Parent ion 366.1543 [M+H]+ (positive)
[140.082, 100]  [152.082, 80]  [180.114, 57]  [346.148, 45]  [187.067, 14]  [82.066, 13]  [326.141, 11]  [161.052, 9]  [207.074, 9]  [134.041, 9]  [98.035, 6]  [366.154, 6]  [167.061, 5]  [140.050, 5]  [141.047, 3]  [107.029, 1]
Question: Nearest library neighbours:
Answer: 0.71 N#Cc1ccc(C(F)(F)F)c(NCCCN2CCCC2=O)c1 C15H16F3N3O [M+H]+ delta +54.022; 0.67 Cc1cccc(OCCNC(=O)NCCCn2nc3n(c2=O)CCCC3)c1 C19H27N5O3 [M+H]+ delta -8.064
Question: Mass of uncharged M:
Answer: 365.1463
Question: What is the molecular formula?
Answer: C17H18F3N5O
Question: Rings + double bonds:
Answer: 10
Question: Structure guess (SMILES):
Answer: N#Cc1ccc(C(F)(F)F)c(NCCCn2nc3n(c2=O)CCCC3)c1
Question: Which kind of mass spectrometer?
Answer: Bruker timsTOF Pro 2
Question: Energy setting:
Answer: 20/40/60 eV combined
Question: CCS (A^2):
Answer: 182.0
